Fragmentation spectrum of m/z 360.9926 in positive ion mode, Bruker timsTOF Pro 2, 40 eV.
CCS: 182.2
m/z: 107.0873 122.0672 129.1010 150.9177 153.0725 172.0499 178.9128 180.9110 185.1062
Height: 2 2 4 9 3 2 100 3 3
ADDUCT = [M+H]+
NEUTRAL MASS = 359.9851
PRECURSOR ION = C12H11Cl2N4O3S+
FRAGMENTS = 178.9128 C5HCl2OS+; 150.9177 C4HCl2S+
FORMULA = C12H10Cl2N4O3S
RDBE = 9
GROUPS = amide; pyrrolidine; thiophene; aryl chloride
SMILES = NC(=O)c1noc(C2CCCN2C(=O)c2cc(Cl)sc2Cl)n1
